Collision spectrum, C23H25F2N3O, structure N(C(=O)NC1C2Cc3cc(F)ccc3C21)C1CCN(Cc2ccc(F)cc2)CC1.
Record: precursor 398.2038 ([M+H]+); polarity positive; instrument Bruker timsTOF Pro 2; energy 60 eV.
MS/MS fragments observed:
83.030	52
109.045	999 C7H6F+
127.055	34 C10H7+
146.053	29
147.061	66 C10H8F+
